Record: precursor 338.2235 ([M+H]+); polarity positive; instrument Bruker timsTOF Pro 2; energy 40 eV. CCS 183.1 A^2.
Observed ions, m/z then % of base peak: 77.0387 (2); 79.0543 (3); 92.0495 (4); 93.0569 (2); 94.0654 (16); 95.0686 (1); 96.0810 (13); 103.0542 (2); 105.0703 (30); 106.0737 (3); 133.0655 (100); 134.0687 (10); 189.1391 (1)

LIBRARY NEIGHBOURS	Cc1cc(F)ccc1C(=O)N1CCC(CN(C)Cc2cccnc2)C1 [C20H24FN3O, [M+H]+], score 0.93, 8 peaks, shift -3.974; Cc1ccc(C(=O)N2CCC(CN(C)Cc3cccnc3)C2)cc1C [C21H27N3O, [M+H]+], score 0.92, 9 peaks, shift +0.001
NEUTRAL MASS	337.2154
CANDIDATE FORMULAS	C21H27N3O (+2.4 ppm), C11H28FN9S (-3.0 ppm), C11H25F2N9O (+3.6 ppm), C15H29F2N3O3 (-4.4 ppm), C16H27F4N3 (+6.3 ppm); 17 CHNOPSFCl formulas within 10 ppm
FORMULA	C21H27N3O
SMILES	c1(C)cccc(C)c1C(=O)NCC1CCCN(Cc2cccnc2)C1
NAME	2,6-dimethyl-N-({1-[(pyridin-3-yl)methyl]piperidin-3-yl}methyl)benzamide
